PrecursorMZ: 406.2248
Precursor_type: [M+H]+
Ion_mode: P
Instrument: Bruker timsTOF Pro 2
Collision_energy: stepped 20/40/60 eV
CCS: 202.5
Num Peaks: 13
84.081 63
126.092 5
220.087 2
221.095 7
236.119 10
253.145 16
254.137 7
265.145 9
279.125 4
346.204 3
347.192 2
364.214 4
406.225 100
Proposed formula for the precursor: C23H28N5O2+. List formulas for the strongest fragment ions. 265.145 C16H17N4+; 253.145 C15H17N4+; 236.119 C15H14N3+; 126.092 C7H12NO+; 84.081 C5H10N+. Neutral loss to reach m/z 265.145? C7H11NO2. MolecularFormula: C23H27N5O2. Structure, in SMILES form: CC(=O)N1CCC(C)(C(=O)Nc2ncnc3c2c(C)c(C)n3-c2cccc(C)c2)C1.
